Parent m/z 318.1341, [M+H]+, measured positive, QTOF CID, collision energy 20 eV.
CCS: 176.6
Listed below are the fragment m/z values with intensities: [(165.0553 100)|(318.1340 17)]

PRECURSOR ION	C17H20NO5+
FORMULA	C17H19NO5
SMILES	COc1cc(NC(=O)c2cc(OC)ccc2OC)cc(OC)c1
